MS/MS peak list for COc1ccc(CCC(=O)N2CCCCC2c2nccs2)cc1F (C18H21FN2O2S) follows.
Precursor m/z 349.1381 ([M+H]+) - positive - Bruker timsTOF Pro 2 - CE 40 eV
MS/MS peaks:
peak 70.065 I=26
peak 84.081 I=1000
peak 86.006 I=365
peak 139.056 I=372
peak 152.053 I=90
peak 153.065 I=30
peak 169.080 I=33
